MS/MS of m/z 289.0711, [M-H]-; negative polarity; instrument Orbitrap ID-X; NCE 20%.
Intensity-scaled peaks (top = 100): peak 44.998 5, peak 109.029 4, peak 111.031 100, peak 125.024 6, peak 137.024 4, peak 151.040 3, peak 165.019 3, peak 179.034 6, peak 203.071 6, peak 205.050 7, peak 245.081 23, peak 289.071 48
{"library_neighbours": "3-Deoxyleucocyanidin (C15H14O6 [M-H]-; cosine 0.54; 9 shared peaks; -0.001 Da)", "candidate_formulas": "C9H15FN6S2 (0.0 ppm), C8H17ClF2N4OS (+1.4 ppm), C15H14O6 (-2.3 ppm); 23 CHNOPSFCl formulas within 5 ppm", "formula": "C15H14O6", "precursor_ion": "C15H13O6-", "np_class": "Shikimates and Phenylpropanoids / Flavonoids", "smiles": "c1(O)ccc(C2Oc3cc(O)cc(O)c3CC2O)cc1O", "name": "(+)-catechin", "reported_from": "Camellia sinensis, Vitis vinifera, among others"}
